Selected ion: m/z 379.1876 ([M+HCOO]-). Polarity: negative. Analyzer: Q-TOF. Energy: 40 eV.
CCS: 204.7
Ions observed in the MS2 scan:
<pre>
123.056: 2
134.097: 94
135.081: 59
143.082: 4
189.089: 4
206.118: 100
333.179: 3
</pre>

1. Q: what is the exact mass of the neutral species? 334.1893
2. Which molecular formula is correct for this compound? C18H26N2O4
3. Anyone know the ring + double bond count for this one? 7
4. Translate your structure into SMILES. CC(Oc1cccc(C(C)C)c1)C(=O)N1CCC(O)(C(N)=O)CC1
5. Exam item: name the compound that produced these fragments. 4-hydroxy-1-{2-[3-(propan-2-yl)phenoxy]propanoyl}piperidine-4-carboxamide
